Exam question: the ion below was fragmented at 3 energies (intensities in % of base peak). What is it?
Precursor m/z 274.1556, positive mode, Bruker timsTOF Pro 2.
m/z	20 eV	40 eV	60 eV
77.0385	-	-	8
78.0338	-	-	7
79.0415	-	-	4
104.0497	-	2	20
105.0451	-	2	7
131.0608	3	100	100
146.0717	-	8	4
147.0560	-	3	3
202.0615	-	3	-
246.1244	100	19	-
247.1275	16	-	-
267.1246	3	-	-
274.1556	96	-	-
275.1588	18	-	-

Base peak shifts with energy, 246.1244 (C13H16N3O2+) first, then 131.0608 (C8H7N2+) at the top of the ramp.
Adduct	[M+H]+
Fragments	246.1244 C13H16N3O2+; 131.0608 C8H7N2+; 104.0497 C7H6N+
Formula	C15H19N3O2
Smiles	c1cnccc1C1(c2noc(C(CC)OC)n2)CCC1
